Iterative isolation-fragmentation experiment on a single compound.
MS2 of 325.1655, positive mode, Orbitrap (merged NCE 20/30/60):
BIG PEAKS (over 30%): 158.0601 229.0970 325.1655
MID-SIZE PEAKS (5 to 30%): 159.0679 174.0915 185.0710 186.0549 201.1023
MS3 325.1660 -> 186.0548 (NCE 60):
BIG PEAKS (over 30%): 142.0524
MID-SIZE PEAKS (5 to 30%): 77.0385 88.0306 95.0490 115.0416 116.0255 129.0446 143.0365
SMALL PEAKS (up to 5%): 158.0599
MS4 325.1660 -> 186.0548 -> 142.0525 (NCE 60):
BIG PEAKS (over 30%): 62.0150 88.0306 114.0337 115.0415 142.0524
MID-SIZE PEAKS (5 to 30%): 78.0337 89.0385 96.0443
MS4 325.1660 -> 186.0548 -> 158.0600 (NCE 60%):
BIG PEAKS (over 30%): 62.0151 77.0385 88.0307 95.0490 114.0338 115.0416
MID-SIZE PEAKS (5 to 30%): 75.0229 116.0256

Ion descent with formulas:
C18H21N4O2+ -(C7H13N3)-> C11H8NO2+ -(CO)-> C10H8NO+
ADDUCT: [M+H]+
FORMULA: C18H20N4O2
SMILES: COc1ccc2nccc(C(=O)NCCn3nc(C)cc3C)c2c1
